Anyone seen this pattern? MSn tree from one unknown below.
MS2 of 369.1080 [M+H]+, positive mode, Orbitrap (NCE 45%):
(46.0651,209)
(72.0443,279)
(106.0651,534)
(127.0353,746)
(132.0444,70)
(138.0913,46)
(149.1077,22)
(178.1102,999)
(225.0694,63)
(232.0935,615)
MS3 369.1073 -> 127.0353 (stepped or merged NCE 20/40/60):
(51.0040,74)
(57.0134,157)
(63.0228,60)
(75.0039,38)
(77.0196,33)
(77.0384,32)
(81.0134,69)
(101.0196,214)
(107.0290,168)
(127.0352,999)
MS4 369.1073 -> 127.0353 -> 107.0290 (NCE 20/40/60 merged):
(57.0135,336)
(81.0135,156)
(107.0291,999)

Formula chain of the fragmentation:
C17H19F2N2O3S+ -(C10H14N2O3S)-> C7H5F2+ -(FH)-> C7H4F+
Formula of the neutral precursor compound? C17H18F2N2O3S. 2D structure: CN(C)C(=O)Cc1ccc(NS(=O)(=O)Cc2cc(F)cc(F)c2)cc1.
